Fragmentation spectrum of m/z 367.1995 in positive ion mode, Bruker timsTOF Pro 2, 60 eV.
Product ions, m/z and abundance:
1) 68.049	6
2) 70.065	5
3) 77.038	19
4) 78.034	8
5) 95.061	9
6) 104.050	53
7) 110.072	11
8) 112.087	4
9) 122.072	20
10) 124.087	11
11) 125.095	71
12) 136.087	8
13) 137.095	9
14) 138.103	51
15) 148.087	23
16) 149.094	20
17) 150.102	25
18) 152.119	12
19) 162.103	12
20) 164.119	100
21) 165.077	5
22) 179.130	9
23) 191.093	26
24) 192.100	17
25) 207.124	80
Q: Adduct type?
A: [M+H]+
Q: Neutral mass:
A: 366.1917
Q: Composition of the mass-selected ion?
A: C18H23N8O+
Q: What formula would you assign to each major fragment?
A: 207.124 C10H15N4O+, 164.119 C9H14N3+, 138.103 C7H12N3+
Q: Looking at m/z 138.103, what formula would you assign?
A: C7H12N3+
Q: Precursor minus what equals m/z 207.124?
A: C8H8N4
Q: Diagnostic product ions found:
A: 77.038 = phenyl
Q: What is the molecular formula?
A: C18H22N8O
Q: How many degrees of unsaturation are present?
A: 12
Q: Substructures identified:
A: amide; benzene ring
Q: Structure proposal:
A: CC(C)c1nnc2n1CC(NC(=O)Cn1nnc(-c3ccccc3)n1)CC2
